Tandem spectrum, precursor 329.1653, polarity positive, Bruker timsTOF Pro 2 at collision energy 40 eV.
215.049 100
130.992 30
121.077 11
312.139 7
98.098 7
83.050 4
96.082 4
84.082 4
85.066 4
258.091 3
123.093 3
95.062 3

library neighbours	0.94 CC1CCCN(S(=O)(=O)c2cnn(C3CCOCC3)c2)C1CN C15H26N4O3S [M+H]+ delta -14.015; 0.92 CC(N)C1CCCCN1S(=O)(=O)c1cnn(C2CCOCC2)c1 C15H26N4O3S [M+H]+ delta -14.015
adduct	[M+H]+
neutral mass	328.1569
formula	C14H24N4O3S
neutral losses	H3N (ammonia) to 312.139
smiles	NCC1CCCCN1S(=O)(=O)c1cnn(C2CCOCC2)c1
